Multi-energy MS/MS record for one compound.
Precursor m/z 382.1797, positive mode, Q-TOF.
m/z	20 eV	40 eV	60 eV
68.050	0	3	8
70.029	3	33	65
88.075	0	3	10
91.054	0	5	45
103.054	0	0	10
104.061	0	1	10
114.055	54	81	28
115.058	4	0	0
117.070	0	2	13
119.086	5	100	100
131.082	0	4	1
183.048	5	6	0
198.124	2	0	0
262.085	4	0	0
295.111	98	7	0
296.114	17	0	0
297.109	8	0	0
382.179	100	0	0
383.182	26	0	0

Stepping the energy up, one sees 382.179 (C18H28N3O4S+) lose its lead to 119.086 (C9H11+).
Adduct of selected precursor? [M+H]+. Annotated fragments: 295.111 C14H19N2O3S+; 119.086 C9H11+; 117.070 C9H9+; 114.055 C5H8NO2+; 104.061 C8H8+; 88.075 C4H10NO+; 70.029 C3H4NO+. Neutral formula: C18H27N3O4S. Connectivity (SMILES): O=S(=O)(c1c(C)cc(C)cc1C)N1CCN(C(=O)N2CCOCC2)CC1. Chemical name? 4-[4-(2,4,6-trimethylbenzenesulfonyl)piperazine-1-carbonyl]morpholine.
